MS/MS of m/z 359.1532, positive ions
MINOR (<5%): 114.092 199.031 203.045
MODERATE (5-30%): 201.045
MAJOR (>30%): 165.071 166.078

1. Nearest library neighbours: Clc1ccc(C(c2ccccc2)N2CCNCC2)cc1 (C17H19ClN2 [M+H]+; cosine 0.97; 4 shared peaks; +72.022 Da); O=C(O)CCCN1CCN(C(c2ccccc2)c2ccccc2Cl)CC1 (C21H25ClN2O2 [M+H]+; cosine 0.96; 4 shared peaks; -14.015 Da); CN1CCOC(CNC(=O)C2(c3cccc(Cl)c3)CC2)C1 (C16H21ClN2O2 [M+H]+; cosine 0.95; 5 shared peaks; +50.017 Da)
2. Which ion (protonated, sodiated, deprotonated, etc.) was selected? [M+H]+
3. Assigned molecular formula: C20H23ClN2O2
4. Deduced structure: O=C(CN1CCC(O)CC1)NC(c1ccccc1)c1ccc(Cl)cc1
5. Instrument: Bruker timsTOF Pro 2
6. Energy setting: 60 eV
7. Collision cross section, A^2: 196.5
